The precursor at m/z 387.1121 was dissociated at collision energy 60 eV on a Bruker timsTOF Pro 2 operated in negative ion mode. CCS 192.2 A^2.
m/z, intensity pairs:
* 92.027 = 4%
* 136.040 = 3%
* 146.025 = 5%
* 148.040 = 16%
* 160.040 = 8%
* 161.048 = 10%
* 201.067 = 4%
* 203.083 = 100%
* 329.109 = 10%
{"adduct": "[M-H]-", "formula": "C20H21ClN2O4", "groups": "carboxylic acid, amide, tertiary amine, benzene ring, piperazine, aryl chloride", "smiles": "O=C(O)COc1cccc(C(=O)N2CCN(Cc3cccc(Cl)c3)CC2)c1"}
